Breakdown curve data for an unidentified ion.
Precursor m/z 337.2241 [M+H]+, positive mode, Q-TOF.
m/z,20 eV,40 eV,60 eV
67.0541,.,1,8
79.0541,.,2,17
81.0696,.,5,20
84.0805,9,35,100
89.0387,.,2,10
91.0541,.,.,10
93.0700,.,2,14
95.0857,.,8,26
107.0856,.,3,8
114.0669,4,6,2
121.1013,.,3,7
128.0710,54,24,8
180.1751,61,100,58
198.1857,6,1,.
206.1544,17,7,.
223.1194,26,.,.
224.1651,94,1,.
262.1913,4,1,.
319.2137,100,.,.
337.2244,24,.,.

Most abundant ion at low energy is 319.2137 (C17H27N4O2+); at high energy it is 84.0805 (C5H10N+).
{"fragments": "319.2137 C17H27N4O2+; 224.1651 C13H22NO2+; 223.1194 C10H15N4O2+; 206.1544 C13H20NO+; 180.1751 C12H22N+; 95.0857 C7H11+; 93.0700 C7H9+; 91.0541 C7H7+", "formula": "C17H28N4O3", "smiles": "C1C(C)CCC(O)C1C1CCCCN1C(=O)NCc1nonc1C"}
